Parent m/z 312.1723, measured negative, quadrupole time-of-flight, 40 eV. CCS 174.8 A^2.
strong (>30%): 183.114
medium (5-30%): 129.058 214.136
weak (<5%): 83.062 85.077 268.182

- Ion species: [M-H]-
- neutral_monoisotopic_mass: 313.1790
- Determine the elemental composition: C18H23N3O2
- Which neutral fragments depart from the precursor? CO2 (carbon dioxide) to 268.182
- Best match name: 1-({4-[(1H-indol-2-yl)methyl]piperazin-1-yl}methyl)cyclopropane-1-carboxylic acid
- Write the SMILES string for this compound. C1CN(Cc2cc3ccccc3[nH]2)CCN1CC1(C(=O)O)CC1
